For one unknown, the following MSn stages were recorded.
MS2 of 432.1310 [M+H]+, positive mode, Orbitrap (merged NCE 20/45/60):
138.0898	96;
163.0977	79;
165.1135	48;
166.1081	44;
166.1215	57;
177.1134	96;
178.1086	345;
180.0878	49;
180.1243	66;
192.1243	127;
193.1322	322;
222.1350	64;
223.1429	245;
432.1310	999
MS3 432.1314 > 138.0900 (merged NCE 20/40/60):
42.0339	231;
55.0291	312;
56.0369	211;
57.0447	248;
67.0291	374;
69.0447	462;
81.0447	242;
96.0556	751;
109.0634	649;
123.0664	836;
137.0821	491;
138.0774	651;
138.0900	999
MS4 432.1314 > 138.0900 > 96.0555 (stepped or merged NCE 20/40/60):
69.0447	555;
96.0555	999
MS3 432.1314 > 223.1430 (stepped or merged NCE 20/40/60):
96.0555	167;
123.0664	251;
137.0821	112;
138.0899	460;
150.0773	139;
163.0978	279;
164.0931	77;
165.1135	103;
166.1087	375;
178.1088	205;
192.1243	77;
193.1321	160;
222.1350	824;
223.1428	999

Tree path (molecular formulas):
C17H21F3N5O3S+ -(C11H11F3NO3S)-> C6H10N4+ -(C2H4N)-> C4H6N3+
{"formula": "C17H20F3N5O3S", "smiles": "CN(C)c1nc(N2CCOCC2)ncc1NS(=O)(=O)c1cccc(C(F)(F)F)c1"}
